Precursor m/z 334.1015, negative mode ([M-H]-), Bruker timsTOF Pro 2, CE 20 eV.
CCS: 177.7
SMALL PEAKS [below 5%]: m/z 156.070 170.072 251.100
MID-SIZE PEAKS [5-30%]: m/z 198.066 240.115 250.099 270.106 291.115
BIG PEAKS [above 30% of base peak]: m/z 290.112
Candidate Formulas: C11H21N5O3S2 (+0.6 ppm), C16H15F2N3O3 (+1.9 ppm), C13H22ClF4NS (-2.9 ppm), C11H21F3NO5P (-6.5 ppm); 68 CHNOPSFCl formulas within 10 ppm
Formula: C16H15F2N3O3
Fragments: 290.112 C15H14F2N3O-, 250.099 C15H12N3O-, 240.115 C14H14N3O-, 198.066 C11H8N3O-
Neutral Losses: CO2 (carbon dioxide) to 290.112
Name: rac-1-[3-({[(1R,3S)-2,2-difluoro-3-methylcyclopropyl]formamido}methyl)phenyl]-1H-pyrazole-3-carboxylic acid
Smiles: C(NC(=O)C1C(C)C1(F)F)c1cccc(-n2ccc(C(=O)O)n2)c1
